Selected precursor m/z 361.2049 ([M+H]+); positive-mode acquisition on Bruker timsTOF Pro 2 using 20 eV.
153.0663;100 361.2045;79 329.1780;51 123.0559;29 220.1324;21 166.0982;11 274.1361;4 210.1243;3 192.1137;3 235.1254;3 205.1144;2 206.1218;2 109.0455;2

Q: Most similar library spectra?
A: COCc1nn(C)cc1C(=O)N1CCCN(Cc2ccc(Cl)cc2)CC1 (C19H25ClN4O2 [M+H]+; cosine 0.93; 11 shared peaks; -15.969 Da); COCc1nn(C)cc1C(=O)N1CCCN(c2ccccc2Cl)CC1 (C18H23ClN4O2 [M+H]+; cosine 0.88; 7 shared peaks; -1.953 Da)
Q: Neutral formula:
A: C19H25FN4O2
Q: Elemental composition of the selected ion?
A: C19H26FN4O2+
Q: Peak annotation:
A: 329.1780 C18H22FN4O+; 210.1243 C10H16N3O2+; 192.1137 C10H14N3O+; 153.0663 C7H9N2O2+
Q: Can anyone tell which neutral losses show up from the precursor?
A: CH4O (methanol) to 329.1780
Q: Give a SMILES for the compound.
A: COCc1nn(C)cc1C(=O)N1CCCN(Cc2ccc(F)cc2)CC1
